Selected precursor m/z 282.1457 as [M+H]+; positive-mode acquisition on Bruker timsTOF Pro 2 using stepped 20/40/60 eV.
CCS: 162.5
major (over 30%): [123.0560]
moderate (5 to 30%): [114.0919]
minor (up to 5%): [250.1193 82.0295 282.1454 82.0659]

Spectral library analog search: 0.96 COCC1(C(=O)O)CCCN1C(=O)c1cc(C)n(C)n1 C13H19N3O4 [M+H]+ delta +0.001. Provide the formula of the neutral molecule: C13H19N3O4. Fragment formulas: 250.1193 C12H16N3O3+; 123.0560 C6H7N2O+; 114.0919 C6H12NO+. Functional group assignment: carboxylic acid; amide; methoxy; pyrrolidine; pyrazole. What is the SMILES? COCC1(C(=O)O)CCCN1C(=O)c1cn(C)nc1C.
